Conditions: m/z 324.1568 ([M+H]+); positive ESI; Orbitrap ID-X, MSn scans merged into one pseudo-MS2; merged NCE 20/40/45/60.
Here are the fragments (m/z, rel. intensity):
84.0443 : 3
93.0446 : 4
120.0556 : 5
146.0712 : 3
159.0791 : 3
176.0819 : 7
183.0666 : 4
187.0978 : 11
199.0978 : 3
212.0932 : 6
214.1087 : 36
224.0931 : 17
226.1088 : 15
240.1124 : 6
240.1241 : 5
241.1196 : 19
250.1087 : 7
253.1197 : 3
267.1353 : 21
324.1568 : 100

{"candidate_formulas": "C16H17N7O (+0.2 ppm), C8H18F5N7O (+0.7 ppm), C14H22N5O2P (-4.9 ppm); 18 CHNOPSFCl formulas within 5 ppm", "formula": "C16H17N7O", "fragments": "267.1353 C14H15N6+, 250.1087 C14H12N5+, 241.1196 C12H13N6+, 224.0931 C12H10N5+, 146.0712 C8H8N3+, 120.0556 C6H6N3+, 93.0446 C5H5N2+, 84.0443 C4H6NO+", "smiles": "O=C1NCCC1n1cc(Nc2nccn3nc(C4CC4)cc23)cn1"}
